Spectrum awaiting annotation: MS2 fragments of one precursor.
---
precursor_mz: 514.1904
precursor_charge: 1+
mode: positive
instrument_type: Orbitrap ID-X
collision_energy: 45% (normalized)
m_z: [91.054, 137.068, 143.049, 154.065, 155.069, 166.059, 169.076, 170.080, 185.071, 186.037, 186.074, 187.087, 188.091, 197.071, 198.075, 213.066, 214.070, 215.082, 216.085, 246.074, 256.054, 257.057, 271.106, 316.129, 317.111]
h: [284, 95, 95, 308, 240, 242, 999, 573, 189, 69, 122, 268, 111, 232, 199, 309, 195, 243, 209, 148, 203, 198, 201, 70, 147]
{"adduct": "[M+Na]+", "neutral_mass": "491.2016", "precursor_ion": "C22H29N5NaO8+", "formula": "C22H29N5O8", "smiles": "CCOC(=O)C=CC(=O)N(CC(N)=O)NC(=O)C(C)NC(=O)C(C)NC(=O)OCc1ccccc1"}
